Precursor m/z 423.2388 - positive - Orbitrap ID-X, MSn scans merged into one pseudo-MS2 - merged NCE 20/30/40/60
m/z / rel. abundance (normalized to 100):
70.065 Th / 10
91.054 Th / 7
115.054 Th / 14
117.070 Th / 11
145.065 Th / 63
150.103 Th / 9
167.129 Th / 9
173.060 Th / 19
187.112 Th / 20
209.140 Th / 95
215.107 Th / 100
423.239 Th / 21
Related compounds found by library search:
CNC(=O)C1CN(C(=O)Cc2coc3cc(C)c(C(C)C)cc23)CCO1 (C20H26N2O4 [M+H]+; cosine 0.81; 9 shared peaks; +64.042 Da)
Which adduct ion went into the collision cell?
[M+H]+
Exact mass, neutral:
422.2318
Formula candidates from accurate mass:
C24H30N4O3 (-0.6 ppm), C12H30F4N10S (+0.8 ppm), C19H33F3N4OS (-2.8 ppm), C23H35ClN2O3 (-5.0 ppm); 41 CHNOPSFCl formulas within 5 ppm
Write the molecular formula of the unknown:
C24H30N4O3
The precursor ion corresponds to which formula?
C24H31N4O3+
Annotate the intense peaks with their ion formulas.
215.107 C14H15O2+, 209.140 C10H17N4O+, 145.065 C10H9O+
Indicative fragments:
91.054 = benzyl/tropylium
Predicted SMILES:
CC(=O)Nc1cn[nH]c1C1CCCN(C(=O)Cc2coc3cc(C)c(C(C)C)cc23)C1
